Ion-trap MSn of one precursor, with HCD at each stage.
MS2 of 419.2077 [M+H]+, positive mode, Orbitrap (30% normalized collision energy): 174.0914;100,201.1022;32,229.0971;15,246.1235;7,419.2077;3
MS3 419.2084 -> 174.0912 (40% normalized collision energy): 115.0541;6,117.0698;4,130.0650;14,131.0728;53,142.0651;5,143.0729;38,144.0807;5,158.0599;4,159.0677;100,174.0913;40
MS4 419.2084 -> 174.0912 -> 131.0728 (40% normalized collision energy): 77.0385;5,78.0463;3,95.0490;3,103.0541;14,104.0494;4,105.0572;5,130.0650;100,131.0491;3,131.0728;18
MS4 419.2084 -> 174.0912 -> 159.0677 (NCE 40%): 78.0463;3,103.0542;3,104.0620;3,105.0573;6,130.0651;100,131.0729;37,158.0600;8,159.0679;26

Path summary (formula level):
C24H27N4O3+ -(C13H15N3O2)-> C11H12NO+ -(C2H3O)-> C9H9N+
C24H27N4O3+ -(C13H15N3O2)-> C11H12NO+ -(CH3)-> C10H9NO+
Candidate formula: C24H26N4O3
Is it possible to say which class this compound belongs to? Azoles / Pyrazoles
Can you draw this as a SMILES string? COc1ccc(-c2n[nH]c(C)c2CC(=O)NCCc2c[nH]c3ccc(OC)cc23)cc1
